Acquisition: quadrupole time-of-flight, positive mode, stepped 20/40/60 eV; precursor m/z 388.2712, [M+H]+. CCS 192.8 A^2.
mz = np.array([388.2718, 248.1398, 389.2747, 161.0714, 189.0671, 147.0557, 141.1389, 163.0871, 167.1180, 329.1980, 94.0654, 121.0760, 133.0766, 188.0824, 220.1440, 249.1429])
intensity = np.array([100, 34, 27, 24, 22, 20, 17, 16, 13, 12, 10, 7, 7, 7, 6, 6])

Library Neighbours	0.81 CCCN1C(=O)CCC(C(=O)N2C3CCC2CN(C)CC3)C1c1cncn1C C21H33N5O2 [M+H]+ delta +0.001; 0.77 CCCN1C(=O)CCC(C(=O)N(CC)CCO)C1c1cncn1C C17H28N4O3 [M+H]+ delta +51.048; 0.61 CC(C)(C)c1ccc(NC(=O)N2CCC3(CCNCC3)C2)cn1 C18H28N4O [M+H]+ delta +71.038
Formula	C21H33N5O2
Rdbe	8
Smiles	n1(C)cncc1C1C(C(=O)N2CC3CCN(C)CC3C2)CCC(=O)N1CCC
